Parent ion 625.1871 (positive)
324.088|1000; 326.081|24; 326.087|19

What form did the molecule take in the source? [2M+Na]+
Elemental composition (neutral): C13H19NO5S
Give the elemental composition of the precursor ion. C26H38N2NaO10S2+
Annotate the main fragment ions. 324.088 C13H19NNaO5S+
Instrument: Bruker timsTOF Pro 2
Which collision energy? 20 eV
CCS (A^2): 246.1
